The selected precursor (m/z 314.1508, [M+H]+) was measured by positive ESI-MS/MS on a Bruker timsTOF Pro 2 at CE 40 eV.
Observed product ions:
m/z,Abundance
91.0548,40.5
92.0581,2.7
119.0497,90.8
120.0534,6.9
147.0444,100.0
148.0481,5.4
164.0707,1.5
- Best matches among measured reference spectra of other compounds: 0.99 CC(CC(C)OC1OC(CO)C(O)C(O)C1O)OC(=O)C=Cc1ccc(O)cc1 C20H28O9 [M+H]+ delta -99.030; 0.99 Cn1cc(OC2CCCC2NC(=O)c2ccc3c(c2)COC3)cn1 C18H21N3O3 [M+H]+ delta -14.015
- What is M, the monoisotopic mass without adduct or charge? 313.1426
- Candidate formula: C17H19N3O3
- Do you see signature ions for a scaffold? 91.0548 = benzyl/tropylium
- Annotated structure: O=C(NC1CCCC1Oc1cn[nH]c1)c1ccc2c(c1)COC2
- Identity: N-[(1S,2R)-2-(1H-pyrazol-4-yloxy)cyclopentyl]-1,3-dihydro-2-benzofuran-5-carboxamide
